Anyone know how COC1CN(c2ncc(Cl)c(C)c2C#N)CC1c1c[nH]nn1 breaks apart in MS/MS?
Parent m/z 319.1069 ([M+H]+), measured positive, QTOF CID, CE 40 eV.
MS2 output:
Dominant: m/z 230.049, 192.033, 92.050, 80.050, 93.058, 232.064, 151.006, 218.049
Intermediate: m/z 82.066, 195.080, 180.034, 207.080
